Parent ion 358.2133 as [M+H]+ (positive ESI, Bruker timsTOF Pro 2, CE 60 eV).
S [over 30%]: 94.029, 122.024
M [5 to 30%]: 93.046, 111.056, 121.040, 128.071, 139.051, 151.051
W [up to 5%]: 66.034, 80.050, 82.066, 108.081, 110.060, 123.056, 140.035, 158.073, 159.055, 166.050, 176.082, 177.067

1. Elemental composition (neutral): C20H27N3O3
2. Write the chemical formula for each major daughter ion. 139.051 C6H7N2O2+, 122.024 C6H4NO2+, 121.040 C6H5N2O+, 111.056 C5H7N2O+, 94.029 C5H4NO+
3. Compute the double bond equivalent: 9
4. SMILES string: O=C(NC1CN(C(=O)c2ccnc(OC3CCCCC3)c2)C1)C1CCC1
5. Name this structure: N-{1-[2-(cyclohexyloxy)pyridine-4-carbonyl]azetidin-3-yl}cyclobutanecarboxamide
